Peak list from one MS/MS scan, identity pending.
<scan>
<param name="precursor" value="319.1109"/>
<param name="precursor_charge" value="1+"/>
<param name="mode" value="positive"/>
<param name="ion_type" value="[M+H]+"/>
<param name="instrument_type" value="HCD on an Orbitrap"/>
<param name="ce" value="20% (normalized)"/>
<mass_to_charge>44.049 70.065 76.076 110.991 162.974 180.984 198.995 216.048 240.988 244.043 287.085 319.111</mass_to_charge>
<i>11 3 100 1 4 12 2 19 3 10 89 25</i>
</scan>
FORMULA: C16H18N2O3S
SMILES: COCCNC(=O)Cc1ccc(NC(=O)c2ccsc2)cc1
